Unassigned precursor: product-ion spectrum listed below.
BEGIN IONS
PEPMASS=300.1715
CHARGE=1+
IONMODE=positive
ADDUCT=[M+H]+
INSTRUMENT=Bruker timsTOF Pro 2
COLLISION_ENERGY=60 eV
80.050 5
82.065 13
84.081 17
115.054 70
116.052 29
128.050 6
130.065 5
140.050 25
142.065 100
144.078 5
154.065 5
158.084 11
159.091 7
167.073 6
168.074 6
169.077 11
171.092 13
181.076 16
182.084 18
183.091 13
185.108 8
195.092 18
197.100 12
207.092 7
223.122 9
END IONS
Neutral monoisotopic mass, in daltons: 299.1634. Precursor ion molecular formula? C17H22N3O2+. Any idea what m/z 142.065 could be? C10H8N+. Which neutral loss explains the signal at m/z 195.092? C4H11NO2. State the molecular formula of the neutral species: C17H21N3O2. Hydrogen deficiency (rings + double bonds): 9. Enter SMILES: CC(=O)NC1CCCN(c2nc3ccccc3cc2CO)C1.
